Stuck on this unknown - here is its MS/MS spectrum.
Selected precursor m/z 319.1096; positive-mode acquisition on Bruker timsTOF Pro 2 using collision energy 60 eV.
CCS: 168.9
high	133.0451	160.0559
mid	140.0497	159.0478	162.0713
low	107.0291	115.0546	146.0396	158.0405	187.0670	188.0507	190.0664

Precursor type [M+H]+; M(neutral) = 319.1096 - 1.0073 = 318.1023 Da.
Mass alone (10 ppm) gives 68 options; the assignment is C16H15FN2O4, error +2.3 ppm, RDBE 10.
Diagnostic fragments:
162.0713 C10H9FN+, loss of C6H7NO4
160.0559 C10H7FN+, loss of C6H9NO4
159.0478 C10H6FN+, loss of C6H10NO4
146.0396 C9H5FN+, loss of C7H11NO4
140.0497 C10H6N+, loss of C6H10FNO4
The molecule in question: 4-(7-fluoro-2-methylquinoline-3-carbonyl)morpholine-2-carboxylic acid (C16H15FN2O4), SMILES Cc1nc2cc(F)ccc2cc1C(=O)N1CCOC(C(=O)O)C1.
